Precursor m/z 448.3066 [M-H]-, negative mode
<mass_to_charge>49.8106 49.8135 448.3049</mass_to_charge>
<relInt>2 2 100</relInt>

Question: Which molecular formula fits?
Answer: C26H43NO5
Question: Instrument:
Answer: Orbitrap ID-X
Question: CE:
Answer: NCE 20
